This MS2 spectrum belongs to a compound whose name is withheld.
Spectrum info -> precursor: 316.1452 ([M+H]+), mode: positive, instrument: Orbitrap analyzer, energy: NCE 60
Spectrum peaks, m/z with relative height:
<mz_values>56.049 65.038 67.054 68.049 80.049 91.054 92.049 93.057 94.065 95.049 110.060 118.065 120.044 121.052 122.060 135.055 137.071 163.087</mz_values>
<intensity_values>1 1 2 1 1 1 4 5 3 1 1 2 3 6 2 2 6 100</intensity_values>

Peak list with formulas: 163.087 C9H11N2O+; 137.071 C7H9N2O+; 121.052 C7H7NO+
Provide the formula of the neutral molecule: C17H18FN3O2
Degrees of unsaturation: 10
Canonical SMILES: CC(C(=O)NCc1ccccc1F)n1nc(C2CC2)ccc1=O
